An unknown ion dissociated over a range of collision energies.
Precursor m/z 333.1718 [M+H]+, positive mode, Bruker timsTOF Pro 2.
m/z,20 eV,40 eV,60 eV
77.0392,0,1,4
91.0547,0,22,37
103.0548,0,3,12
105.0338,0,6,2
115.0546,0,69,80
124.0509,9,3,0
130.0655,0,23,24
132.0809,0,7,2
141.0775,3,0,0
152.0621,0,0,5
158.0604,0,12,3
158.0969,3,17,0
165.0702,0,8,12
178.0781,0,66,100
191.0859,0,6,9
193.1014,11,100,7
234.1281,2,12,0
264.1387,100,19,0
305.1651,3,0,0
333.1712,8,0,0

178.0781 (C14H10+) becomes the base peak at high energy, while 264.1387 (C18H18NO+) holds that role at low energy.
FORMULA: C20H20N4O
SMILES: O=C(CCn1ccnn1)N1CCc2ccccc2C1c1ccccc1
